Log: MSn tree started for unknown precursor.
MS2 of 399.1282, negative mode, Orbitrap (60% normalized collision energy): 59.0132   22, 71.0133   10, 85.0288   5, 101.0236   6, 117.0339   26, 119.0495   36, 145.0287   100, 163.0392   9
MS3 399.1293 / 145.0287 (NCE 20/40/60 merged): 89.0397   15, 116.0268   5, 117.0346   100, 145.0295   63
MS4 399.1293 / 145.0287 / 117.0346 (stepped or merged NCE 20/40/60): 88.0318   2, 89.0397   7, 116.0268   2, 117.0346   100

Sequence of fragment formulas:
C18H23O10-, minus C9H18O8 gives C9H5O2-, minus CO gives C8H5O-
- The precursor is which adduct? [M-H]-
- State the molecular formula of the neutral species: C18H24O10
- What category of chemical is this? Lipids and lipid-like molecules / Glycerolipids
- Proposed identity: Regaloside H
- Report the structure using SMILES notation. O=C(C=Cc1ccc(O)cc1)OC(CO)COC1OC(CO)C(O)C(O)C1O
